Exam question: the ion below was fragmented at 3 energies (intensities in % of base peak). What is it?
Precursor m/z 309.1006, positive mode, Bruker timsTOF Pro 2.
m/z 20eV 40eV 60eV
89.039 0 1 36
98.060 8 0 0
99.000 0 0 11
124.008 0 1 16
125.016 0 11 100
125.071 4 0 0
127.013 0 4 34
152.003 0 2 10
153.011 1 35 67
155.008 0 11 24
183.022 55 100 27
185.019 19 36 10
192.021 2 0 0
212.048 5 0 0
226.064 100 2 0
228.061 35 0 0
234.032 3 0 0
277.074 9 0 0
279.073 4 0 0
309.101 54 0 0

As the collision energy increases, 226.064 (C11H13ClNO2+) gives way to 125.016 (C7H6Cl+) as the dominant ion.
Question: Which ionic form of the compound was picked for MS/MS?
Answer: [M+H]+
Question: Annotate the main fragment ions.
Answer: 226.064 C11H13ClNO2+; 183.022 C9H8ClO2+; 153.011 C8H6ClO+; 152.003 C8H5ClO+; 125.016 C7H6Cl+; 124.008 C7H5Cl+; 89.039 C7H5+
Question: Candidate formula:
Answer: C15H17ClN2O3
Question: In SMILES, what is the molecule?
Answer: COC(=O)c1ccc(Cl)c(CN(C)Cc2cc(C)on2)c1
